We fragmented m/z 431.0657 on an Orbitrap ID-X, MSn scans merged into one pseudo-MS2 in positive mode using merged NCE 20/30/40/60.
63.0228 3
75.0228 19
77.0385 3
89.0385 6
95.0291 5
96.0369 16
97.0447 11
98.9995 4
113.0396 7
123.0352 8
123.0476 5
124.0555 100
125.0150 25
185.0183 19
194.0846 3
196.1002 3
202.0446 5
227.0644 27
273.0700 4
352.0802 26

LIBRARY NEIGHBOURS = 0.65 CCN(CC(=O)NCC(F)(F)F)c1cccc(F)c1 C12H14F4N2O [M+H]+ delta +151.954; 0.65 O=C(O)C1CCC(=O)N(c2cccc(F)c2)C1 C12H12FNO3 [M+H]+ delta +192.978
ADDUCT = [M+H]+
FORMULA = C18H20ClFN2O3S2
DIAGNOSTIC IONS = 125.0150 = chlorobenzyl
SMILES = CS(=O)(=O)N(CC(=O)NCCSCc1cccc(Cl)c1)c1ccc(F)cc1
